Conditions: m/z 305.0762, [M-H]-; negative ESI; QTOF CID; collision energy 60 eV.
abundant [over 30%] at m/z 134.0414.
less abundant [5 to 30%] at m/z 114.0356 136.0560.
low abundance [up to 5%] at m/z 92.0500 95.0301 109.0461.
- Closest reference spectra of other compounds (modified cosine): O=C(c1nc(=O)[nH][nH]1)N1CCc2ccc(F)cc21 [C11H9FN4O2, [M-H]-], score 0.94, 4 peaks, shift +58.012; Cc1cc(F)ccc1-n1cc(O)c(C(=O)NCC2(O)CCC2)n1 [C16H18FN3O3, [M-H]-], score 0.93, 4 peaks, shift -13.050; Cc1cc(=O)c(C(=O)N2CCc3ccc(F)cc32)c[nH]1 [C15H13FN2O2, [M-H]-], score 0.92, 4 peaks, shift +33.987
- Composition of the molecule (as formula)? C15H15FN2O2S
- Interpreted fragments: 136.0560 C8H7FN-, 134.0414 C8H5FN-, 109.0461 C7H6F-
- What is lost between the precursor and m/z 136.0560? C7H7NO2S
- Molecular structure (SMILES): NS(=O)(=O)c1ccccc1CN1CCc2c(F)cccc21
- Exam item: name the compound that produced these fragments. 2-[(4-fluoro-2,3-dihydro-1H-indol-1-yl)methyl]benzene-1-sulfonamide
